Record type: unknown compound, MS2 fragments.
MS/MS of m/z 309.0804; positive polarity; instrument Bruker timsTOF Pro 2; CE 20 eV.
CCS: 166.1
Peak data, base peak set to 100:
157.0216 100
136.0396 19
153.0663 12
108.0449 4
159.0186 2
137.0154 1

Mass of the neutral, [M+H]+ basis: 309.0804 - 1.0073 = 308.0731 Da
Mass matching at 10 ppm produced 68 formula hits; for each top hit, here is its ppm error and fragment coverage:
C15H14ClFN2O2 +1.1 ppm, 100%
C13H10F2N4O3 +3.3 ppm, 100%
C10H15Cl2FN6 +3.9 ppm, 100%
C9H9FN10S +4.8 ppm, 100%
C17H13N2O2P +5.4 ppm, 100%
Equally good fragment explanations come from C15H14ClFN2O2 and C13H10F2N4O3. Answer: C15H14ClFN2O2, with +1.1 ppm error and RDBE 9.
Annotated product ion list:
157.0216 C8H7ClF+, loss of C7H8N2O2
153.0663 C7H9N2O2+, loss of C8H6ClF
136.0396 C7H6NO2+, loss of C8H9ClFN
108.0449 C6H6NO+, loss of C9H9ClFNO
Explained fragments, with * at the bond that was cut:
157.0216 *C(C)c1ccc(F)cc1Cl
153.0663 *NC(=O)c1conc1C1CC1
136.0396 *C(=O)c1conc1C1CC1
108.0449 *c1conc1C1CC1
The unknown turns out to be N-[(1S)-1-(2-chloro-4-fluorophenyl)ethyl]-3-cyclopropyl-1,2-oxazole-4-carboxamide; its formula is C15H14ClFN2O2 and its SMILES is CC(NC(=O)c1conc1C1CC1)c1ccc(F)cc1Cl.
